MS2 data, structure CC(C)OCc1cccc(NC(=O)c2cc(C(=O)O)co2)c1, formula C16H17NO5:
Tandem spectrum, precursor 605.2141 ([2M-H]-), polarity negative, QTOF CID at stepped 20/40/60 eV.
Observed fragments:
Large (30-100%): [188.109 258.114 [C15H16NO3-] 302.104 [C16H16NO5-]]
Medium (5-30%): [230.120 [C14H16NO2-]]
Collision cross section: 256.2
